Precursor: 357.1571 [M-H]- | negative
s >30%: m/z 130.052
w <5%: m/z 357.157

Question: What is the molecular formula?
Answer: C18H22N4O4
Question: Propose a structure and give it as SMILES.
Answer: C(=O)(O)C1CN(C(=O)NCc2nccn2CCc2ccccc2)CCO1
Question: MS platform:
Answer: Bruker timsTOF Pro 2
Question: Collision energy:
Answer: 20 eV
Question: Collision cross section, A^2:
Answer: 182.1
